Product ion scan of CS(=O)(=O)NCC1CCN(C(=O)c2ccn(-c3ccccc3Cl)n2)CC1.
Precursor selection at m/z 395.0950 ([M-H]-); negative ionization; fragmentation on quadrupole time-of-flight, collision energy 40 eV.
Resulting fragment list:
mz,intensity,formula
64.9701,2,HO2S-
78.9732,11,HNO2S-
78.9858,5,CH3O2S-
93.9971,100,CH4NO2S-
141.0465,23,C9H5N2-
177.0224,59,C9H6ClN2-
395.0970,16,C17H20ClN4O3S-
CCS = 194.4
